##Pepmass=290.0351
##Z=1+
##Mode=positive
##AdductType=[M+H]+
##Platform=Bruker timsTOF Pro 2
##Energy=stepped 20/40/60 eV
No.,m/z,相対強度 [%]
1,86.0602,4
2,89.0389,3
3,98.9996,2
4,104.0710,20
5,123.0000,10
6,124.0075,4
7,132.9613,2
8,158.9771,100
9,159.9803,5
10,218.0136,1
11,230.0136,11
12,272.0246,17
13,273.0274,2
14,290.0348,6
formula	C12H13Cl2NO3
groups	carboxylic acid; amide; benzene ring; aryl chloride
name	3-[2-(2,4-dichlorophenyl)-N-methylacetamido]propanoic acid
smiles	c1(CC(=O)N(C)CCC(=O)O)ccc(Cl)cc1Cl
